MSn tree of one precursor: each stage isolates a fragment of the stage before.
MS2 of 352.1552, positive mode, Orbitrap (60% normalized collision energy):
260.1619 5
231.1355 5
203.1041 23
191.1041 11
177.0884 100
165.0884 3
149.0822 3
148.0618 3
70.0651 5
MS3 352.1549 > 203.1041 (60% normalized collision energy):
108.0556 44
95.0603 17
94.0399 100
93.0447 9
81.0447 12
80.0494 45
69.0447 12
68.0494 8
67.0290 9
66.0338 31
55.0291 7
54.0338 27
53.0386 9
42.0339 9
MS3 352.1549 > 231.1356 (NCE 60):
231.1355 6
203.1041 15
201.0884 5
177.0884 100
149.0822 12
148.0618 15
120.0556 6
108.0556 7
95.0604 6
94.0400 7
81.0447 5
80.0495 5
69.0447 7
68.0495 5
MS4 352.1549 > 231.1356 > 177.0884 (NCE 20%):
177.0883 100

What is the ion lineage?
C14H22N7O2S+ -(C5H11NO2S)-> C9H11N6+
C14H22N7O2S+ -(C3H7NO2S)-> C11H15N6+ -(C4H6)-> C7H9N6+
{"adduct": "[M+H]+", "formula": "C14H21N7O2S", "smiles": "Cn1c(-c2ccn[nH]2)nnc1N1CCC(N2CCCS2(=O)=O)CC1"}
